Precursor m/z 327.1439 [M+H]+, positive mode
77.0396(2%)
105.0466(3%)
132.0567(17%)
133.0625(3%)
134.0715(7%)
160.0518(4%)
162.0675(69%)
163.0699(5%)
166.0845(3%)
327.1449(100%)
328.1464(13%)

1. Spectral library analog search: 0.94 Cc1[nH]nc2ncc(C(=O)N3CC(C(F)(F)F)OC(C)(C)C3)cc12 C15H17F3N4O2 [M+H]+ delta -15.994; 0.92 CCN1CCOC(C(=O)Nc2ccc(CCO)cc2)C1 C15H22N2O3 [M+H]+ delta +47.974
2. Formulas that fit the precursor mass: C15H17F3N4O (+3.6 ppm), C17H18N4O3 (-3.9 ppm), C14H28Cl2N2S (+4.9 ppm), C20H22O2S (+7.9 ppm); 47 CHNOPSFCl formulas within 10 ppm
3. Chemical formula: C15H17F3N4O
4. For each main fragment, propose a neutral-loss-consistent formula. 166.0845 C7H11F3N+, 162.0675 C8H8N3O+, 160.0518 C8H6N3O+, 134.0715 C7H8N3+
5. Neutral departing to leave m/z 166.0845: C8H7N3O
6. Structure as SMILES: Cc1[nH]nc2ncc(C(=O)N3CCCC(C(F)(F)F)C3C)cc12
7. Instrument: Bruker timsTOF Pro 2
8. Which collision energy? 20/40/60 eV combined
9. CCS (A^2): 175.8
